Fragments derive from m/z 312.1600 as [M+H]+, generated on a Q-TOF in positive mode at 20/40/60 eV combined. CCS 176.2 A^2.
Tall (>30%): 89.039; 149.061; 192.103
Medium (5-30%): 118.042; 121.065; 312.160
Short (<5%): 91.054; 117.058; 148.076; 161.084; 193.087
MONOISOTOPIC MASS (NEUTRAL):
311.1521
Which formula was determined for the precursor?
C19H22NO3+
Structurally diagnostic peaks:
91.054 = benzyl/tropylium
Identify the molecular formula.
C19H21NO3
Output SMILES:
COCc1ccc(C(=O)N2CCOCC2c2ccccc2)cc1
